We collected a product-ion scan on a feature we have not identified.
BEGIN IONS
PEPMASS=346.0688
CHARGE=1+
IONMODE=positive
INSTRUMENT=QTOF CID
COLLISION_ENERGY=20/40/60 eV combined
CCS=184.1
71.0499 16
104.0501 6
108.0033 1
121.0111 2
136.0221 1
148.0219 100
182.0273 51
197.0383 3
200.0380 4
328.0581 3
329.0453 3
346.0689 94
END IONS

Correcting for [M+H]+, the parent compound comes out at 346.0688 - 1.0073 = 345.0615 Da.
At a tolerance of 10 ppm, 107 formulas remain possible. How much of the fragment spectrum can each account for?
C13H16FN3O3S2 -0.5 ppm, 89%
C14H9F2N7S +2.0 ppm, 89%
C16H15N3O2S2 +2.8 ppm, 89%
The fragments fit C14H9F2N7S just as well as C16H15N3O2S2, but the true formula is C16H15N3O2S2 (+2.8 ppm, RDBE 11).
Assigned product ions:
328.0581 C16H14N3OS2+, loss of water (H2O)
182.0273 C8H8NO2S+, loss of C8H8N2S
148.0219 C8H6NS+, loss of C8H10N2O2S
71.0499 C4H7O+, loss of C12H9N3OS2
We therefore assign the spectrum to O=C(NCc1nc2ccccc2s1)c1csc(C2CCCO2)n1, a compound of formula C16H15N3O2S2.
